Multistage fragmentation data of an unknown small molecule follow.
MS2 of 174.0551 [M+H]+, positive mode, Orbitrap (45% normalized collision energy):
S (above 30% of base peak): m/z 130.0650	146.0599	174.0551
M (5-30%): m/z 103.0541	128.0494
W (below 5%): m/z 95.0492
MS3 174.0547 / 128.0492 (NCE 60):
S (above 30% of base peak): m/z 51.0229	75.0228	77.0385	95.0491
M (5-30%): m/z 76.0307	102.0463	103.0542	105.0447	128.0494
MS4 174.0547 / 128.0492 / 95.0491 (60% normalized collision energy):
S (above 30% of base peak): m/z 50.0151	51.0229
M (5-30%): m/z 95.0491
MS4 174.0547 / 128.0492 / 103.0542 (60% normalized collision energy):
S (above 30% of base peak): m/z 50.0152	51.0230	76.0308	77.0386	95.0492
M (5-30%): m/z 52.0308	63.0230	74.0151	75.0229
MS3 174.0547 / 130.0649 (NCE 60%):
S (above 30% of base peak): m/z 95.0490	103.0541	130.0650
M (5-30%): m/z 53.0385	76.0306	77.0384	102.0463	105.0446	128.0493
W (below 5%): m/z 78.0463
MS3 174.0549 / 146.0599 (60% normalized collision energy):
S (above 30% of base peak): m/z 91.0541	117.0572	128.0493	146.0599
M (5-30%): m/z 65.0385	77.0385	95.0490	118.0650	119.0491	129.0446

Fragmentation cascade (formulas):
C10H8NO2+, minus CH2O2 gives C9H6N+
C10H8NO2+, minus CO2 gives C9H8N+
C10H8NO2+, minus CO gives C9H8NO+
Question: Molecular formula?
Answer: C10H7NO2
Question: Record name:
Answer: Quinoline-5-carboxylic acid
Question: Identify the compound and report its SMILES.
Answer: O=C(O)c1cccc2ncccc12
